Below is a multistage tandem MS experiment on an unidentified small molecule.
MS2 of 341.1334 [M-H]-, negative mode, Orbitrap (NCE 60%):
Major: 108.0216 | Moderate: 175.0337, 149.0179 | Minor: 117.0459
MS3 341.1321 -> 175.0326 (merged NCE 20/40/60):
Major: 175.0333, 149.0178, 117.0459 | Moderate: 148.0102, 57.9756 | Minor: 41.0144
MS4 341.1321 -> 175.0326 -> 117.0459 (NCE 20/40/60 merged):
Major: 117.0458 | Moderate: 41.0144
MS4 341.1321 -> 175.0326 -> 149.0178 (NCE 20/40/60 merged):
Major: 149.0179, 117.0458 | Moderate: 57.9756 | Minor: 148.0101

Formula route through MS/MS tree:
C19H21N2O2S- -(C10H14O2)-> C9H7N2S- -(C2H2S)-> C7H5N2-
C19H21N2O2S- -(C10H14O2)-> C9H7N2S- -(C2H2)-> C7H5N2S-
Formula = C19H22N2O2S
Smiles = c1cccc2[nH]c(SCCOc3ccc(OC(C)CC)cc3)nc12
